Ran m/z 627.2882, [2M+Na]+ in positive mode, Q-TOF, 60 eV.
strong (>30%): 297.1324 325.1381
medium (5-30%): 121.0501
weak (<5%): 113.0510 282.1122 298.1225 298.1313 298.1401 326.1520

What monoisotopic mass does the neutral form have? 302.1491
Molecular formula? C14H18N6O2
Structure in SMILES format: CC(CN1CCCC1=O)NC(=O)c1cnc2c(c1)nnn2C
